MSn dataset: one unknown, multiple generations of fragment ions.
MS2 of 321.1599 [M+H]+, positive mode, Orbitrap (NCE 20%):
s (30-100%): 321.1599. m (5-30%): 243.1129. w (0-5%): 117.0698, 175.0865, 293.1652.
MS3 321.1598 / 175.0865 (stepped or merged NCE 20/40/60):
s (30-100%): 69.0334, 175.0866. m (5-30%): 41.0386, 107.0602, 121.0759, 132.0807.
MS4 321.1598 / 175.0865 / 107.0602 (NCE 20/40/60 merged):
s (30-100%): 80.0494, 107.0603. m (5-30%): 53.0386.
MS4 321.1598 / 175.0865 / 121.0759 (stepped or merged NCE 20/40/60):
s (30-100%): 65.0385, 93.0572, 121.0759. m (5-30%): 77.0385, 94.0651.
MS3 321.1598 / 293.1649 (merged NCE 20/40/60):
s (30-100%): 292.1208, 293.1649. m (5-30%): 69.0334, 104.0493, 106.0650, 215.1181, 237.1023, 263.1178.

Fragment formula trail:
C20H21N2O2+, minus C10H10O gives C10H11N2O+, minus C4H4O gives C6H7N2+
C20H21N2O2+, minus C10H10O gives C10H11N2O+, minus C3H2O gives C7H9N2+
C20H21N2O2+, minus CO gives C19H21N2O+
What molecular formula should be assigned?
C20H20N2O2
Candidate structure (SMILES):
O=C1CCCN1c1ccc(NC(=O)C2(c3ccccc3)CC2)cc1
Library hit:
N-[4-(2-oxopyrrolidin-1-yl)phenyl]-1-phenylcyclopropanecarboxamide
